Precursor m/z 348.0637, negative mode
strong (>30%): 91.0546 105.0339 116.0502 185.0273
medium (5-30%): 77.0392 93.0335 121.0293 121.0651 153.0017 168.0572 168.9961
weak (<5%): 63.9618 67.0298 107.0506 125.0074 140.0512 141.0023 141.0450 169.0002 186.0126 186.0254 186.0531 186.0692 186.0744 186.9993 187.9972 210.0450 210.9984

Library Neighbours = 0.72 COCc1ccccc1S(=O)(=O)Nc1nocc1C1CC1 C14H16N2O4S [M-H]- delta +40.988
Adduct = [M-H]-
Formula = C13H14F3N3O3S
Smiles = COCc1ccccc1S(=O)(=O)Nc1cnn(CC(F)(F)F)c1
Instrument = Bruker timsTOF Pro 2
Collision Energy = 60 eV
Ccs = 182.2
